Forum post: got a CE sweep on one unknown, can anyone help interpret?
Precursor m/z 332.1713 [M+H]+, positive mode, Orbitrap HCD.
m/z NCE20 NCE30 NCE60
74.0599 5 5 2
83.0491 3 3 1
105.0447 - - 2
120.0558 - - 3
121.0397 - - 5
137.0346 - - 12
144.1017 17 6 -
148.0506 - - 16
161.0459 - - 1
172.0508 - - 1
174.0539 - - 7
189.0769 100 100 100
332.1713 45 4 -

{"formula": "C16H21N5O3", "smiles": "Cc1nn(C)c2ncc(NC(=O)N3CCOC4(CCOC4)C3)cc12"}
